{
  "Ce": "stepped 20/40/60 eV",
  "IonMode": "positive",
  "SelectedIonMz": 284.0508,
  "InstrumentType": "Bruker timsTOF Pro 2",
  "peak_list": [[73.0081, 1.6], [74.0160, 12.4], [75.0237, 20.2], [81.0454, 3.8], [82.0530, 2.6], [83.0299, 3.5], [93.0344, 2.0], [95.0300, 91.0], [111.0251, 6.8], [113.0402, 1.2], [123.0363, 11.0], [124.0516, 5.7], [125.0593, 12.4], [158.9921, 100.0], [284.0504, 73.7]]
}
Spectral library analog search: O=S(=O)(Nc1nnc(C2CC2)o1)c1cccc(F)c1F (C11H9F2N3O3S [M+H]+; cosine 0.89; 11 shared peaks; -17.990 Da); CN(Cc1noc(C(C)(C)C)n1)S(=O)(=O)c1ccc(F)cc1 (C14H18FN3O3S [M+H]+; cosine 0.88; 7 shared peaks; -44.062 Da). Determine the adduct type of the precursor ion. [M+H]+. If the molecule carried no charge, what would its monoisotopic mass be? 283.0427. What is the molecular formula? C11H10FN3O3S. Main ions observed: 158.9921 C6H4FO2S+, 95.0300 C6H4F+. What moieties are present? sulfonamide, benzene ring, aryl fluoride. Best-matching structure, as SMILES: O=S(=O)(Nc1nnc(C2CC2)o1)c1ccccc1F.
